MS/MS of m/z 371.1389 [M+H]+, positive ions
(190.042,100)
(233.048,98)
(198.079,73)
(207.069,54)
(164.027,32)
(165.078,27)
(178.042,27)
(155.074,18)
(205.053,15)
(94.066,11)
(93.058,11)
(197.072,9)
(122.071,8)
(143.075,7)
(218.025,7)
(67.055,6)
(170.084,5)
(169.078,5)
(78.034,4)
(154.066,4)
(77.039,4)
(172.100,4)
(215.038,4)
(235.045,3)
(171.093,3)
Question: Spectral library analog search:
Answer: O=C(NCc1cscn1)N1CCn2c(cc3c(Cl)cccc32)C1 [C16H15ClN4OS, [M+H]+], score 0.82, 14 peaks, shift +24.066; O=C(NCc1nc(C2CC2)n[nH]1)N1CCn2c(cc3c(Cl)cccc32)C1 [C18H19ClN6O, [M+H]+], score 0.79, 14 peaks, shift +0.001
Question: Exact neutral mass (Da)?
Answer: 370.1309
Question: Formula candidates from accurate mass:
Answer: C18H19ClN6O (+2.0 ppm), C16H24ClN4O2P (-2.5 ppm), C20H19FN2O4 (-3.4 ppm); 107 CHNOPSFCl formulas within 10 ppm
Question: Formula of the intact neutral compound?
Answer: C18H19ClN6O
Question: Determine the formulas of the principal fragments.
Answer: 233.048 C12H10ClN2O+; 207.069 C11H12ClN2+; 190.042 C11H9ClN+; 165.078 C7H9N4O+; 164.027 C9H7ClN+
Question: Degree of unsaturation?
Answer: 12
Question: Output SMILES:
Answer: C=CCn1cc(CNC(=O)N2CCn3c(cc4c(Cl)cccc43)C2)nn1
Question: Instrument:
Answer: Bruker timsTOF Pro 2
Question: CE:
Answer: 40 eV
Question: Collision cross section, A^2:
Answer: 185.7
